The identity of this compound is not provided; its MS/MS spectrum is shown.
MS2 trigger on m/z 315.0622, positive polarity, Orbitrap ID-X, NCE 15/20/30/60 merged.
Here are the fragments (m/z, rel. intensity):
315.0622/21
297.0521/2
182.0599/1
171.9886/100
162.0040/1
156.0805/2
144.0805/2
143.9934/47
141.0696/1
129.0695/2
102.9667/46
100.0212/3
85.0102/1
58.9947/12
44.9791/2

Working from [M+H]+: M = 315.0622 - 1.0073 = 314.0549 Da.
Considering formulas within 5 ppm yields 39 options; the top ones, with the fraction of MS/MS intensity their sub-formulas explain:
C12H11FN2O7 -0.3 ppm, 71%
C8H16ClFN6S2 -0.4 ppm, 99%
C16H14N2OS2 +0.5 ppm, 100%
C11H17F2O4PS -1.3 ppm, 75%
C13H15FN2O2S2 -3.1 ppm, 99%
Equal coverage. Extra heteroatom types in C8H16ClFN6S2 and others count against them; C16H14N2OS2 stands (+0.5 ppm, RDBE 11).
Main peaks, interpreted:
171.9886 C6H6NOS2+, loss of C10H9N
143.9934 C5H6NS2+, loss of C11H9NO
58.9947 C2H3S+, loss of C14H12N2OS
Fragment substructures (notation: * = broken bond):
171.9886 *C(=O)CSc1nc(C)cs1
143.9934 *CSc1nc(C)cs1
Annotation: Cc1csc(SCC(=O)Nc2ccc3ccccc3c2)n1, C16H14N2OS2
